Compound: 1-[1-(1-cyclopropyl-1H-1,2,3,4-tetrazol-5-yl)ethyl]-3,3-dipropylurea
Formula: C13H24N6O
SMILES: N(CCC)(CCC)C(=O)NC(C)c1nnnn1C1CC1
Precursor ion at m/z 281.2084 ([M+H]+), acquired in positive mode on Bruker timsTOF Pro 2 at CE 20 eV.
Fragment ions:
86.060 13.3
97.040 2.2
102.128 49.2
113.046 18.6
128.107 53.1
137.071 6.9
180.089 100.0
Collision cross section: 168.3
